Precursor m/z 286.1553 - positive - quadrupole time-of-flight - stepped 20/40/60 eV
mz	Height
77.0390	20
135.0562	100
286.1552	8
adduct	[M+H]+
formula	C16H19N3O2
precursor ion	C16H20N3O2+
diagnostic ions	77.0390 = phenyl
smiles	CCCOc1cccc(NC(=O)c2cc(C3CC3)[nH]n2)c1
